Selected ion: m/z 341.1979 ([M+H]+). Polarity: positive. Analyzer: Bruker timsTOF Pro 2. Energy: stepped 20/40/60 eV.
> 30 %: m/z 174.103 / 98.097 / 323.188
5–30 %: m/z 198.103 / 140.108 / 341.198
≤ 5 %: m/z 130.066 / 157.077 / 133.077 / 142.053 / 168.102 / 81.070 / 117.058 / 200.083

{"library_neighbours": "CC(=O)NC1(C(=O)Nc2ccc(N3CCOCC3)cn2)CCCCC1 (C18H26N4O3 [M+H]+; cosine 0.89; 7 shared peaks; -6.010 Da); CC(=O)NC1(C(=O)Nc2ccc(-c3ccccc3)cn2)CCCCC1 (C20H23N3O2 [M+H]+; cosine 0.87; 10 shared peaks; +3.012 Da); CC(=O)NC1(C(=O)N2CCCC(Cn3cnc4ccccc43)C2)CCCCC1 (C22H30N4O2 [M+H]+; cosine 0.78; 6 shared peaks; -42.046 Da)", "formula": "C19H24N4O2", "fragments": "323.188 C19H23N4O+, 198.103 C12H12N3+, 174.103 C10H12N3+, 168.102 C9H14NO2+, 157.077 C10H9N2+, 142.053 C9H6N2+, 140.108 C8H14NO+, 98.097 C6H12N+", "neutral_losses": "H2O (water) to 323.188", "smiles": "CC(=O)NC1(C(=O)Nc2cc(C)n(-c3ccccc3)n2)CCCCC1", "name": "1-acetamido-N-(5-methyl-1-phenyl-1H-pyrazol-3-yl)cyclohexane-1-carboxamide"}
